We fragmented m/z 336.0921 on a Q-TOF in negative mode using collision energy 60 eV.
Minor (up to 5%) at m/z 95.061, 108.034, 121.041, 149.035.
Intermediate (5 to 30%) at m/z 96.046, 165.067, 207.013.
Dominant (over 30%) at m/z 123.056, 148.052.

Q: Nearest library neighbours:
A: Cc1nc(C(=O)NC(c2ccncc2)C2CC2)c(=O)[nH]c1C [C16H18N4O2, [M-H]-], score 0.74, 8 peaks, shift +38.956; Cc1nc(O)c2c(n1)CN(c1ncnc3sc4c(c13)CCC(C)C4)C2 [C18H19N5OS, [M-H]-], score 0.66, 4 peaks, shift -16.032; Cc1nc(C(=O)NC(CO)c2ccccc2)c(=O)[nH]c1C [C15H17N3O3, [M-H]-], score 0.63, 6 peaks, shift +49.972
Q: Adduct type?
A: [M-H]-
Q: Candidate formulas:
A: C16H17ClFN3O2 (+0.1 ppm), C13H20FNO6S (-0.5 ppm), C9H19F3N3O5P (-6.1 ppm); 72 CHNOPSFCl formulas within 10 ppm
Q: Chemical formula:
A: C16H17ClFN3O2
Q: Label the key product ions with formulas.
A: 148.052 C7H6N3O-; 123.056 C6H7N2O-; 95.061 C5H7N2-
Q: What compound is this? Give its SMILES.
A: Cc1nc(C(=O)NC(C)(C)c2cccc(Cl)c2F)c(=O)[nH]c1C
